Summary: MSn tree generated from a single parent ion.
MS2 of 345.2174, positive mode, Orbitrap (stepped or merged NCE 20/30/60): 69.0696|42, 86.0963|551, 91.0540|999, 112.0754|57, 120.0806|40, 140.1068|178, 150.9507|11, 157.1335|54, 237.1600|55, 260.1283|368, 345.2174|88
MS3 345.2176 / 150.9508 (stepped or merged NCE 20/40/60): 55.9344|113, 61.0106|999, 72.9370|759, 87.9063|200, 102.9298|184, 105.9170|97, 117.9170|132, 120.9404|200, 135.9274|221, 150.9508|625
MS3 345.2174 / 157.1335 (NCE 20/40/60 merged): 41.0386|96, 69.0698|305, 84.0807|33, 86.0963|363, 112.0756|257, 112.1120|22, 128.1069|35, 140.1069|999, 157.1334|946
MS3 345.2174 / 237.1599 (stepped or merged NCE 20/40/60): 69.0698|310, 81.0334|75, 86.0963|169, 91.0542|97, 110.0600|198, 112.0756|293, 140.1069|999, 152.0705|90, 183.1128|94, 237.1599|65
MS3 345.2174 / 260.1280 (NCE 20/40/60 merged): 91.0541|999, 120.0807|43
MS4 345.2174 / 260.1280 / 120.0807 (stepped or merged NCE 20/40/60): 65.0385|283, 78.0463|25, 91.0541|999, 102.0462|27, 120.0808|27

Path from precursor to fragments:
C20H29N2O3+, minus C12H12O2 gives C8H17N2O+
C20H29N2O3+, minus C7H8O gives C13H21N2O2+
C20H29N2O3+, minus C5H11N gives C15H18NO3+, minus C7H8O3 gives C8H10N+
{"adduct": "[M+H]+", "formula": "C20H28N2O3", "smiles": "C1CCCCN1C(=O)CCNC(=O)C1CC(OCc2ccccc2)C1"}
